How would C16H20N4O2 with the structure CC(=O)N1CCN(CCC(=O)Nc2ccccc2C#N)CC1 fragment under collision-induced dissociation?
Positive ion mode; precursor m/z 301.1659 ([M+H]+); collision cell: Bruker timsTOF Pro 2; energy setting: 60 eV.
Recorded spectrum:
68.050[2] [C4H6N+], 70.066[26] [C4H8N+], 82.066[14] [C5H8N+], 83.060[4] [C4H7N2+], 84.069[23] [C4H8N2+], 86.061[17] [C4H8NO+], 98.084[3] [C5H10N2+], 99.092[100] [C5H11N2+], 112.077[72] [C6H10NO+], 117.045[2] [C7H5N2+]
141.104[11] [C7H13N2O+]
